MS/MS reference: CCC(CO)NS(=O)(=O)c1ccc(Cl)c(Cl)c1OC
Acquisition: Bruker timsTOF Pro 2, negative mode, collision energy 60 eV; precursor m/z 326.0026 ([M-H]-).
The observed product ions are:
63.962 | 9 = O2S- / 64.973 | 4 / 77.965 | 68 = NO2S- / 111.001 | 4 = C6H4Cl- / 159.949 | 100 / 174.959 | 15 / 175.943 | 49
CCS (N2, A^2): 166.4
